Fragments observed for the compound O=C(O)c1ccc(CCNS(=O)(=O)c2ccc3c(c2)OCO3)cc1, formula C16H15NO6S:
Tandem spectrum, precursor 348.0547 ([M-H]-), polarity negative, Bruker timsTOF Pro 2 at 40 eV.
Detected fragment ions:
abundant [30-100%]	92.0267 [C6H4O-], 93.0351 [C6H5O-], 108.0219 [C6H4O2-], 120.0219 [C7H4O2-]
less abundant [5-30%]	91.0551 [C7H7-], 118.0666 [C8H8N-], 121.0293 [C7H5O2-], 135.0452 [C8H7O2-], 136.0166, 155.9890 [C6H4O3S-], 156.0129 [C6H6NO2S-], 182.0737, 184.0075 [C7H6NO3S-], 184.9920 [C7H5O4S-], 197.0610, 211.1006, 218.0403, 246.0363, 246.0601 [C13H12NO2S-], 247.0676 [C13H13NO2S-]
